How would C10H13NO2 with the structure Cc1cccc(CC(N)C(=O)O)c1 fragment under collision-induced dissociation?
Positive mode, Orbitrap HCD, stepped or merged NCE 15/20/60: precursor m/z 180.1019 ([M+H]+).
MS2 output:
mz,intensity,formula
91.0539,21,C7H7+
93.0695,4,C7H9+
95.0488,3,
105.0695,7,C8H9+
115.0539,21,C9H7+
117.0696,12,C9H9+
118.0648,8,C8H8N+
119.0726,18,C8H9N+
121.0646,3,C8H9O+
134.0963,100,C9H12N+
145.0647,8,C10H9O+
163.0754,6,C10H11O2+
180.1021,13,C10H14NO2+
